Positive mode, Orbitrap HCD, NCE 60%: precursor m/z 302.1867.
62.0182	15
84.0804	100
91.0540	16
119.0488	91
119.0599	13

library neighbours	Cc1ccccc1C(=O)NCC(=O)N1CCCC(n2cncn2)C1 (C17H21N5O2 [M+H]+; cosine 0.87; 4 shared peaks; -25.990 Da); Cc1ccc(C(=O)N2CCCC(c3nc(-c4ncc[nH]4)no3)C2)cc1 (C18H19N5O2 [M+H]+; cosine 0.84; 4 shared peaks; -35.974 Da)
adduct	[M+H]+
candidate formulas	C8H25FN7O2P (+0.9 ppm), C10H23N9S (-1.0 ppm), C17H23N3O2 (+1.3 ppm); 10 CHNOPSFCl formulas within 5 ppm
formula	C17H23N3O2
smiles	Cc1ccc(C(=O)N2CCN(C(=O)CN3CCCC3)C2)cc1
